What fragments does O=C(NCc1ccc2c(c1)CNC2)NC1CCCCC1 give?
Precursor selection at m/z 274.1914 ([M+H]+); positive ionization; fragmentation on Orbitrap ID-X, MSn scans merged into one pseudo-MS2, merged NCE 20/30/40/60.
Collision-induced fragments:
79.054 97; 89.038 103; 90.046 89; 95.049 135; 103.054 66; 105.070 442; 117.057 300; 120.081 211; 132.081 1000; 149.107 116; 175.087 164; 274.192 662
